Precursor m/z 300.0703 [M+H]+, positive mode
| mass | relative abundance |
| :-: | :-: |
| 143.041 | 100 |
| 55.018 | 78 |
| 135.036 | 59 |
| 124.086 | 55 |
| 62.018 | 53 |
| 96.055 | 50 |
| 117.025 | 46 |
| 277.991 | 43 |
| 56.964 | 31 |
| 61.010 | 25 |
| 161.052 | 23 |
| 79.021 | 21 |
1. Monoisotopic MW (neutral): 299.0630
2. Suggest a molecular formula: C11H8F3N5O2
3. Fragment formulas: 143.041 C6H5F2N2+; 117.025 C4H3F2N2+
4. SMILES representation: CC(c1nc(-c2ccon2)no1)n1ccc(C(F)(F)F)n1
5. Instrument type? Orbitrap ID-X
6. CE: 60% (normalized)
